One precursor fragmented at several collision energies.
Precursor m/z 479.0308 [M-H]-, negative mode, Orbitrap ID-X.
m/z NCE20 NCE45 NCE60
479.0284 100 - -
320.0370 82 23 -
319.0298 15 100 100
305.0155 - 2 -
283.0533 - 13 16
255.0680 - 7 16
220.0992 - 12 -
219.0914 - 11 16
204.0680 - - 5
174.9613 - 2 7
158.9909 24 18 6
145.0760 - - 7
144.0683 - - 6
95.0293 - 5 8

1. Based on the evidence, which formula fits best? C21H18ClFN2O4S2
2. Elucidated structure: O=S(=O)(Nc1ccc2c(c1)N(S(=O)(=O)c1ccc(F)cc1)CCC2)c1ccccc1Cl
